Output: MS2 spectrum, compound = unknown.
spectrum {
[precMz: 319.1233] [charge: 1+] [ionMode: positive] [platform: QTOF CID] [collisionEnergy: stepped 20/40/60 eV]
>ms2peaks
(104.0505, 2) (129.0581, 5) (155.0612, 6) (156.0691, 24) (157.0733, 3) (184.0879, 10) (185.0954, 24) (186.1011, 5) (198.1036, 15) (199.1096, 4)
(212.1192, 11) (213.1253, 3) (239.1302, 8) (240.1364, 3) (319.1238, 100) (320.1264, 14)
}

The [M+H]+ assignment implies a neutral mass of 319.1233 - 1.0073 = 318.1160 Da.
10 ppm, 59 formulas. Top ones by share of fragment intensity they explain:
C12H19FN4O3S -0.5 ppm, 86%
C10H13F3N8O -1.3 ppm, 85%
C13H23N2O3PS -2.1 ppm, 86%
C15H18N4O2S +3.1 ppm, 90%
C12H16F2N4O4 +6.5 ppm, 86%
Of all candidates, C15H18N4O2S explains the product ions best (+3.1 ppm, RDBE 9).
Sub-formulas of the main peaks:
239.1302 C14H15N4+, loss of CH4O2S
212.1192 C13H14N3+, loss of C2H5NO2S
198.1036 C12H12N3+, loss of C3H7NO2S
184.0879 C11H10N3+, loss of C4H9NO2S
156.0691 C10H8N2+, loss of C5H11N2O2S
155.0612 C10H7N2+, loss of C5H12N2O2S
For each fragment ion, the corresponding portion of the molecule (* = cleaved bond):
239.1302 *N1CCN(c2ccnc(-c3ccccc3)n2)CC1
156.0691 *c1ccnc(-c2ccccc2)n1
155.0612 *c1ccnc(-c2ccccc2)n1
These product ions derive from CS(=O)(=O)N1CCN(c2ccnc(-c3ccccc3)n2)CC1, molecular formula C15H18N4O2S.
